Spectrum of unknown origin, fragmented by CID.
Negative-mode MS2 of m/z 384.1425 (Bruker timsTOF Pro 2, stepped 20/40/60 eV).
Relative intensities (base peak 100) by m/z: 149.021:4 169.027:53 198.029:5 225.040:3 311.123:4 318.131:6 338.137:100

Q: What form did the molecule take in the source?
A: [M+HCOO]-
Q: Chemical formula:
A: C18H20F3NO2
Q: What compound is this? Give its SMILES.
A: C(#CCNC(=O)C(C)C1CCOCC1)c1ccc(C(F)(F)F)cc1
